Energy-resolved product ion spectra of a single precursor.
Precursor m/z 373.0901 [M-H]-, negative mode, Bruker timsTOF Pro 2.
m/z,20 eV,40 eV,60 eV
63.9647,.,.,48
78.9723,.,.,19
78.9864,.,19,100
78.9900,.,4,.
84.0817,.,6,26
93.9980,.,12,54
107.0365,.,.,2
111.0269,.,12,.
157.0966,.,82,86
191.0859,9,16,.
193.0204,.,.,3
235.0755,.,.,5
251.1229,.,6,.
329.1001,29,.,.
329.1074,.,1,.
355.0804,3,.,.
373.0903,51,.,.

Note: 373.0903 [C15H21N2O5S2-] is the top peak at low CE, replaced by 78.9864 [CH3O2S-] once the energy is high.
What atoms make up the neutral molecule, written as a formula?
C15H22N2O5S2
Structure, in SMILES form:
CC(C(=O)N(CC(=O)O)C1CCN(S(C)(=O)=O)CC1)c1cccs1
